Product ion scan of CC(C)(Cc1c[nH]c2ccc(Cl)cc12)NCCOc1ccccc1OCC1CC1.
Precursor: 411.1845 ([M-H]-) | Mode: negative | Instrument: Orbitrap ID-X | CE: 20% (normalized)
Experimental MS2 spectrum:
**ABUNDANT (>30%)** 411.183 [C24H28ClN2O2-]
**LESS ABUNDANT (5-30%)** 163.076 [C10H11O2-], 247.099
**LOW ABUNDANCE (<5%)** 108.021
